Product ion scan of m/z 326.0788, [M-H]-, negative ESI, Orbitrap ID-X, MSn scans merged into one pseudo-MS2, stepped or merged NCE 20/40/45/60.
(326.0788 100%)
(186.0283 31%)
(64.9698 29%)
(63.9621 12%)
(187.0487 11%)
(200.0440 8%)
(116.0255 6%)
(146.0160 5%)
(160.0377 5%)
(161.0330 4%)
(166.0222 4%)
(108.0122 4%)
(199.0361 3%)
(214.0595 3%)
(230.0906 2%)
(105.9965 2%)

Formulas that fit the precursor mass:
C11H16F3N3O3S (-1.1 ppm), C16H13N3O5 (+1.7 ppm), C11H14ClN7O3 (+4.3 ppm); 34 CHNOPSFCl formulas within 5 ppm
From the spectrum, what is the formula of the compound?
C11H16F3N3O3S
Anyone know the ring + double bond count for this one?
4
2D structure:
CCNS(=O)(=O)c1ccc(C(F)(F)F)nc1NCCOC
